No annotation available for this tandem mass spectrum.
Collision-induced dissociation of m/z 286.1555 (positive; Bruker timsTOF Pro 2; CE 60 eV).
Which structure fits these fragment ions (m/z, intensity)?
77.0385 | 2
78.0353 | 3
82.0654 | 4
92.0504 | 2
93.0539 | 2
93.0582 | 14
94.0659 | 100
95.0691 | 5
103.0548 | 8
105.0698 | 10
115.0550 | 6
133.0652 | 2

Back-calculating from [M+H]+, 286.1555 - 1.0073 yields a neutral mass of 285.1482 Da.
20 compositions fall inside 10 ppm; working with C16H19N3O2 (+1.7 ppm; RDBE 9).
How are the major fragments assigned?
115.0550 C9H7+, loss of C7H13N3O2
105.0698 C8H9+, loss of C8H11N3O2
103.0548 C8H7+, loss of C8H13N3O2
94.0659 C6H8N+, loss of C10H12N2O2
93.0582 C6H7N+, loss of C10H13N2O2
Proposed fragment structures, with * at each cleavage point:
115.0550 *C1Cc2ccccc2C1*
94.0659 *Cc1cccn1C
93.0582 *Cc1cccn1C
Best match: Cn1cccc1CNC(=O)NC1c2ccccc2CC1O [C16H19N3O2]
